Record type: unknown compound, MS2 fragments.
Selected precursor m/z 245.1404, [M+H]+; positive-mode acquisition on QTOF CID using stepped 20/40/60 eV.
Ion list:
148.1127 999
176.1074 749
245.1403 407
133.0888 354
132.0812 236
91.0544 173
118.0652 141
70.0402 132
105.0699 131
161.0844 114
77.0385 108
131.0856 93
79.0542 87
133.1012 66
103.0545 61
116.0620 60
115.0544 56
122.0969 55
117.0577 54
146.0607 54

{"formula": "C13H16N4O", "smiles": "Cc1cc(C)cc(NC(=O)C(C)n2cncn2)c1"}
